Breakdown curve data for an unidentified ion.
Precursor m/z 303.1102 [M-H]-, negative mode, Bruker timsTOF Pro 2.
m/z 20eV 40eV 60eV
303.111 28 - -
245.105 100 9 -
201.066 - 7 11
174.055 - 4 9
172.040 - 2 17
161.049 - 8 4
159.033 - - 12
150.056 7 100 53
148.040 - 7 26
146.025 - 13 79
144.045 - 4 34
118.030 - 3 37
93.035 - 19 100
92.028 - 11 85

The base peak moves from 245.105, C12H13N4O2-, at the lowest energy to 93.035, C6H5O-, at the highest.
Question: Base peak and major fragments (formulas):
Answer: 245.105 C12H13N4O2-; 172.040 C10H6NO2-; 150.056 C8H8NO2-; 148.040 C8H6NO2-; 146.025 C8H4NO2-; 144.045 C9H6NO-; 118.030 C7H4NO-; 93.035 C6H5O-
Question: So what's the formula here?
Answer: C14H16N4O4
Question: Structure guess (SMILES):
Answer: c1(CN(C)C(=O)c2cccc(OCC(=O)O)c2)cn(C)nn1
Question: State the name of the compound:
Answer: 2-(3-{methyl[(1-methyl-1H-1,2,3-triazol-4-yl)methyl]carbamoyl}phenoxy)acetic acid
